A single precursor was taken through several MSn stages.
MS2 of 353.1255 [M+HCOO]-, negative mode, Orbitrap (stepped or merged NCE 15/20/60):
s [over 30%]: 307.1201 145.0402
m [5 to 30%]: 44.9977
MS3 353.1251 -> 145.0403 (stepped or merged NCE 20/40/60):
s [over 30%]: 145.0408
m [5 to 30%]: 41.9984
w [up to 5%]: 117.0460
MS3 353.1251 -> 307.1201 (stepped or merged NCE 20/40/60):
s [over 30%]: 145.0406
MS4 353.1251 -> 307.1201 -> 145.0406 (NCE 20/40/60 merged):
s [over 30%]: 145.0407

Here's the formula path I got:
C18H17N4O4- -(C10H12N2O3)-> C8H5N2O-
C18H17N4O4- -(CH2O2)-> C17H15N4O2- -(C9H10N2O)-> C8H5N2O-
- What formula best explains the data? C17H16N4O2
- Give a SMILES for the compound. O=C(NCCCn1cnc2ccccc2c1=O)c1ccncc1
